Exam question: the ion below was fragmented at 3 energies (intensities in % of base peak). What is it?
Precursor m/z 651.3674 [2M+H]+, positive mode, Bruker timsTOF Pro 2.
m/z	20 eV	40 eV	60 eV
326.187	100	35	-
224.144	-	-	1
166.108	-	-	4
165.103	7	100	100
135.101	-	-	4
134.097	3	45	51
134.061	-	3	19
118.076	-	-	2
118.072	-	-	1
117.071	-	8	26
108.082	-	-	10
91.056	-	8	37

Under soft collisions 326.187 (C19H24N3O2+) leads; under hard collisions 165.103 (C9H13N2O+) leads.
Formula	C19H23N3O2
Name	4-[(2S)-2-amino-4-phenylbutanamido]-N,3-dimethylbenzamide
Smiles	CNC(=O)c1ccc(NC(=O)C(N)CCc2ccccc2)c(C)c1
